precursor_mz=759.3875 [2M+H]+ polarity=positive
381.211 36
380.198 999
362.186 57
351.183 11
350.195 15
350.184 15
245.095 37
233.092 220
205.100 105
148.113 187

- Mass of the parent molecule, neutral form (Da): 379.1896
- Formula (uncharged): C22H25N3O3
- Ion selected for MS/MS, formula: C44H51N6O6+
- Which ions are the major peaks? 380.198 C22H26N3O3+; 362.186 C22H24N3O2+; 233.092 C12H13N2O3+; 148.113 C10H14N+
- Assigned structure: Cc1cc(C)c(N2CC(C(=O)Nc3cnc4c(c3)COCC4)CC2=O)c(C)c1
- Which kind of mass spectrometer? Bruker timsTOF Pro 2
- Which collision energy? 60 eV
- CCS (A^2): 277.4
